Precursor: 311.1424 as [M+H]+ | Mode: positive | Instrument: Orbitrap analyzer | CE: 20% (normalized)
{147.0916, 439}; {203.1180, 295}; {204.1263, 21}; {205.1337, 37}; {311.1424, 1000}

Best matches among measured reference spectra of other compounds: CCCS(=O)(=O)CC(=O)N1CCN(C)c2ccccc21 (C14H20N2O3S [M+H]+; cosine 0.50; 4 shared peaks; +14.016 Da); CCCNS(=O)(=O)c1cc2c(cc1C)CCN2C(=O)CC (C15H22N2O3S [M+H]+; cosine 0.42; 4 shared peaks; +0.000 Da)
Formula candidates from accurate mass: C15H22N2O3S (0.0 ppm), C8H22N8OS2 (-2.2 ppm), C9H23N6O2PS (+3.4 ppm); 16 CHNOPSFCl formulas within 5 ppm
Which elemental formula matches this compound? C15H22N2O3S
Q: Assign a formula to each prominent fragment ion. 205.1337 C12H17N2O+, 203.1180 C12H15N2O+, 147.0916 C9H11N2+
List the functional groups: amide; aniline nitrogen; sulfonamide; benzene ring
Connectivity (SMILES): O=S(=O)(Nc1ccc2c(c1)CCCN2C(=O)CC)C(C)C
